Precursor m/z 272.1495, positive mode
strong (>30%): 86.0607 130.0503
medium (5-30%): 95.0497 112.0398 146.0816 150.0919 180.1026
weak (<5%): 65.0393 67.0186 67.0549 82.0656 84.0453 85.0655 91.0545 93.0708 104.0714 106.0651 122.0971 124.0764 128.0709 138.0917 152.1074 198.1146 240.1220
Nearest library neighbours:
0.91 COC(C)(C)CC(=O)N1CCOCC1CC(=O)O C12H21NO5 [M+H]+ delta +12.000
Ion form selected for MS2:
[M+H]+
Mass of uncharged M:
271.1420
Deduce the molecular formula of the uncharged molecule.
C13H21NO5
The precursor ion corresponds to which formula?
C13H22NO5+
Resolved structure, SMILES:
COC1(CC(=O)N2CCOCC2CC(=O)O)CCC1
Instrument:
Bruker timsTOF Pro 2
Which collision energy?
40 eV
Collision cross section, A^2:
158.5
